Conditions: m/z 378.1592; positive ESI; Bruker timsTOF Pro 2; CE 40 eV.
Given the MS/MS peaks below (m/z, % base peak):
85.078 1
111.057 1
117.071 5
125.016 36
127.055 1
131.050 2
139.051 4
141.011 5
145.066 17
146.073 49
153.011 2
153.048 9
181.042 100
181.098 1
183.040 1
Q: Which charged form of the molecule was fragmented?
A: [M+H]+
Q: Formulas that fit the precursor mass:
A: C19H24ClN3O3 (+3.5 ppm), C16H25ClF5NO (-6.8 ppm), C14H24ClF4N3O2 (+6.9 ppm); 94 CHNOPSFCl formulas within 10 ppm
Q: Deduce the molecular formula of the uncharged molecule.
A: C19H24ClN3O3
Q: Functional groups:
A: amide, benzene ring, aryl chloride
Q: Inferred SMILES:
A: CCCc1noc(CCCC(=O)NC2CCCOc3cc(Cl)ccc32)n1
